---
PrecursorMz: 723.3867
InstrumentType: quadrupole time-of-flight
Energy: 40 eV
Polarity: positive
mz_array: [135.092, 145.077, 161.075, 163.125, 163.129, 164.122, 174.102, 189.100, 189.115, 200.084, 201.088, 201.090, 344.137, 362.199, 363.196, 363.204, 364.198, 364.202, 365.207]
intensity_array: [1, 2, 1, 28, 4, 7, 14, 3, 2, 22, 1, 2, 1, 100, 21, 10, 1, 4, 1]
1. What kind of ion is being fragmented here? [2M+H]+
2. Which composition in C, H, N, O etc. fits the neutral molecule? C21H23N5O
3. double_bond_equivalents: 13
4. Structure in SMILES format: Cc1c(NC(=O)N2CCC(Nc3ccccc3)C2)cnn1-c1ccccc1
5. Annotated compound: N-(5-methyl-1-phenyl-1H-pyrazol-4-yl)-3-(phenylamino)pyrrolidine-1-carboxamide
